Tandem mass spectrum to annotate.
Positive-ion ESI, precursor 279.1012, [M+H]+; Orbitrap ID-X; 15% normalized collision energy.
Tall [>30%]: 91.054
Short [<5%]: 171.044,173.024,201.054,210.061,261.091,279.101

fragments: 91.054 C7H7+
formula: C18H14O3
rdbe: 12
groups: carboxylic acid; benzene ring
smiles: O=C(O)c1cc2ccccc2cc1OCc1ccccc1
